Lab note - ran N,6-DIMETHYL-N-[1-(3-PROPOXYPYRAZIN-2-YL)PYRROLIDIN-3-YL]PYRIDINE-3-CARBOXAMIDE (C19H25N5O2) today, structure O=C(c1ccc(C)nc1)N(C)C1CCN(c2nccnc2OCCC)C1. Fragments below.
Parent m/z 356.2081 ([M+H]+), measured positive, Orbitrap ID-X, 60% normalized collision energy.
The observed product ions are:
strong (>30%): 110.0598 120.0442 164.0820
medium (5-30%): 65.0383 92.0492 97.0394 124.0504 133.0759 135.0552 147.0552
weak (<5%): 82.0649 119.0603 122.0599 136.0505 146.0713 149.0584 162.0663 166.0976
